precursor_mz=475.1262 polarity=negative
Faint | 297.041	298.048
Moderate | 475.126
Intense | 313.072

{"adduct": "[M-H]-", "formula": "C23H24O11", "np_class": "Shikimates and Phenylpropanoids > Flavonoids > Flavones", "groups": "phenol, alcohol, methoxy, glycoside, benzene ring", "smiles": "COc1ccc(-c2cc(=O)c3c(O)c(OC)c(OC4OC(CO)C(O)C(O)C4O)cc3o2)cc1", "name": "linaroside", "reported_from": "Linaria sessilis, Linaria kokanica, Lantana camara and others", "instrument": "Orbitrap ID-X", "collision_energy": "NCE 20%"}
